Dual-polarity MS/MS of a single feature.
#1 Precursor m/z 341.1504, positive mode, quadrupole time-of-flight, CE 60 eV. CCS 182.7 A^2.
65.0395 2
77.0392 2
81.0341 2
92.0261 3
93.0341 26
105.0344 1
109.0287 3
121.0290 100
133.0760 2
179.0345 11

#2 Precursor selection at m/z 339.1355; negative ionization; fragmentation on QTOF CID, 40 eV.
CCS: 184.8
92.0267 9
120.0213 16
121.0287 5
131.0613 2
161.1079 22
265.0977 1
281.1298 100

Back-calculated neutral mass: 340.1431 from 341.1504 as [M+H]+; 340.1428 from 339.1355 as [M-H]-.
{"formula": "C19H20N2O4", "fragments": "from the [M+H]+ precursor, 179.0345 C9H7O4+, 121.0290 C7H5O2+, 93.0341 C6H5O+, 92.0261 C6H4O+", "name": "2-[4-(5-methyl-2,3,4,5-tetrahydro-1H-1,5-benzodiazepine-1-carbonyl)phenoxy]acetic acid", "smiles": "CN1CCCN(C(=O)c2ccc(OCC(=O)O)cc2)c2ccccc21"}
